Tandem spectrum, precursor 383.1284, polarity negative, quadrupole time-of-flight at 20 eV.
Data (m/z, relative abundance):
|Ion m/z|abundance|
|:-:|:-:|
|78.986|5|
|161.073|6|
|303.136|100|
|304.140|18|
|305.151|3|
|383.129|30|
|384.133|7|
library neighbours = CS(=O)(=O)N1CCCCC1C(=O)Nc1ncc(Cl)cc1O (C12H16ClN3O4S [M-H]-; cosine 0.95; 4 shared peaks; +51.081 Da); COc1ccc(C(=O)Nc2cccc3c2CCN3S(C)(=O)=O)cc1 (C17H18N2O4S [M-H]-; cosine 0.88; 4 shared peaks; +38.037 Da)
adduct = [M-H]-
neutral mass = 384.1355
candidate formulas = C17H24N2O6S (+0.4 ppm), C10H19ClF2N10O2 (+2.0 ppm), C19H22F2O6 (-7.2 ppm); 128 CHNOPSFCl formulas within 10 ppm
formula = C17H24N2O6S
precursor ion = C17H23N2O6S-
fragments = 305.151 C16H21N2O4-, 303.136 C16H19N2O4-, 161.073 C9H9N2O-, 78.986 CH3O2S-
groups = carboxylic acid; amide; aniline nitrogen; sulfonamide; benzene ring
smiles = Cc1ccccc1N(CC(=O)NC1(CC(=O)O)CCOCC1)S(C)(=O)=O
